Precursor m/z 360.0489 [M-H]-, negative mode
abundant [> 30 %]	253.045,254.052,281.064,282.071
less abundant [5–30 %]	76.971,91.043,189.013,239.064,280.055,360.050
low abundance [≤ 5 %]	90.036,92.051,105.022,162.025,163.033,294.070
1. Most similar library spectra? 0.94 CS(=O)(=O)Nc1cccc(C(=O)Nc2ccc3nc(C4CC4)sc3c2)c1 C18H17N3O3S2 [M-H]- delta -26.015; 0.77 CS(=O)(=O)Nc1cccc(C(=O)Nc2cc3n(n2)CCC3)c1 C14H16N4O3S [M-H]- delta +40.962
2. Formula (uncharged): C16H15N3O3S2
3. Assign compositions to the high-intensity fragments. 282.071 C15H12N3OS-; 281.064 C15H11N3OS-; 253.045 C14H9N2OS-
4. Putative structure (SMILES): Cc1nc2ccc(NC(=O)c3cccc(NS(C)(=O)=O)c3)cc2s1
5. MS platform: Bruker timsTOF Pro 2
6. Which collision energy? 40 eV
7. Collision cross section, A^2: 191.6
